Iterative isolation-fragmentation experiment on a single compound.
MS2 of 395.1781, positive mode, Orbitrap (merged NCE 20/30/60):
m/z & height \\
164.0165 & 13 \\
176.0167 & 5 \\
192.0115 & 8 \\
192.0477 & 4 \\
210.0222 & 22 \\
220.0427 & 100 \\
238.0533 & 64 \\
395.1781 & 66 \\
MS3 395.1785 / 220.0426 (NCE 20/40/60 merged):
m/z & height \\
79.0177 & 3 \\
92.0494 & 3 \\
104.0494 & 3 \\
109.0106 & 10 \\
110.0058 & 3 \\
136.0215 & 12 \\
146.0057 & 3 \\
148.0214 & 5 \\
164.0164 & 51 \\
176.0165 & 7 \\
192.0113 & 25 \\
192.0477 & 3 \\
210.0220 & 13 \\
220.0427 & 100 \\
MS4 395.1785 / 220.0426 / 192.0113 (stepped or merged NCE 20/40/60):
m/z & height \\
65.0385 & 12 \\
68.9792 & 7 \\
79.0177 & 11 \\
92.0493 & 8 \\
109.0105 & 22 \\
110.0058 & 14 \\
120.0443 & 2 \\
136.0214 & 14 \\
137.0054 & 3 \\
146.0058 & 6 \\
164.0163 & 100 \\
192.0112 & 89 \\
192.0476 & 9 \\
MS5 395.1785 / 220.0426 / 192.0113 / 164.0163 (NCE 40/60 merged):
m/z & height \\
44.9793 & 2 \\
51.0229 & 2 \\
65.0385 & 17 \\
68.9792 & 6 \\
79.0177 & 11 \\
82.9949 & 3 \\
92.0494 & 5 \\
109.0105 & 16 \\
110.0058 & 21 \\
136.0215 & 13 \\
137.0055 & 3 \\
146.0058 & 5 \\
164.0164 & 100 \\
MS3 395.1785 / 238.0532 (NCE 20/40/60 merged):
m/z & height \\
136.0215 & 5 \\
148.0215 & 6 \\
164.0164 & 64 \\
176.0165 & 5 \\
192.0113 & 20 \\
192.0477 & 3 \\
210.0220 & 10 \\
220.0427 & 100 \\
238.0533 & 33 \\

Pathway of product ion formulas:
C23H27N2O2S+, minus C12H17N gives C11H10NO2S+, minus C2H4 gives C9H6NO2S+, minus CO gives C8H6NOS+
Adduct	[M+H]+
Formula	C23H26N2O2S
Name	3-(4-BENZYLPIPERIDINE-1-CARBONYL)-5-ETHYL-2-METHYL-4H,5H-THIENO[3,2-C]PYRIDIN-4-ONE
Smiles	CCn1ccc2sc(C)c(C(=O)N3CCC(Cc4ccccc4)CC3)c2c1=O
